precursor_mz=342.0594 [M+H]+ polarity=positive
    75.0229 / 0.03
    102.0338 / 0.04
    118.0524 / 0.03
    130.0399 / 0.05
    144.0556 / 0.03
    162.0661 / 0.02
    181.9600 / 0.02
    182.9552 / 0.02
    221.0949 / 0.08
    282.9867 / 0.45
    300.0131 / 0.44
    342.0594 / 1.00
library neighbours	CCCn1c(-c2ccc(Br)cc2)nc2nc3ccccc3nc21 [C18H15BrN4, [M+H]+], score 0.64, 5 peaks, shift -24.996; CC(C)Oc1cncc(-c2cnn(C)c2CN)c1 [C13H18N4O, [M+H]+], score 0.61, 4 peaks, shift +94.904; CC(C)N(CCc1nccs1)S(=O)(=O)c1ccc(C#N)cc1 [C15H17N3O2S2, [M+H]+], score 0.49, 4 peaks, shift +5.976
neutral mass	341.0528
formula	C17H16BrN3
fragments	300.0131 C14H11BrN3+, 282.9867 C14H8BrN2+, 221.0949 C14H11N3+
smiles	CC(C)Nc1nc(-c2ccc(Br)cc2)nc2ccccc12
instrument	Orbitrap ID-X, MSn scans merged into one pseudo-MS2
collision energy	stepped or merged NCE 20/40/45/60
